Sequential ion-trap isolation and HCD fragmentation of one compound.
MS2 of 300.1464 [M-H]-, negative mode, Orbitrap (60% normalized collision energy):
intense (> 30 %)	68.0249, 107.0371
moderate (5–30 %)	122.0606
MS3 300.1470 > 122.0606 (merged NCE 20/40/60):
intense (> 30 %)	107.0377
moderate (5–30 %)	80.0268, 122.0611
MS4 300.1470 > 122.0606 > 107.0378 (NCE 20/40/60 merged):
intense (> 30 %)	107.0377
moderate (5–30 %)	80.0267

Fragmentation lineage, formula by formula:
C15H18N5O2- -(C8H10N4O)-> C7H8NO- -(CH3)-> C6H5NO-
{"formula": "C15H19N5O2", "smiles": "COc1cccc(NC(=O)N2CCCC2Cn2cncn2)c1"}
